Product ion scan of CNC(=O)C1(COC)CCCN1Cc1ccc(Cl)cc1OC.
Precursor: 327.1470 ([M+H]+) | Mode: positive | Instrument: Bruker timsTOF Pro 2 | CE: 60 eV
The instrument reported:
155.026 7 <C8H8ClO+> / 125.016 100 <C7H6Cl+> / 99.000 12 <C5H4Cl+> / 91.054 4 <C7H7+> / 89.039 30 <C7H5+>
CCS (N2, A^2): 174.5
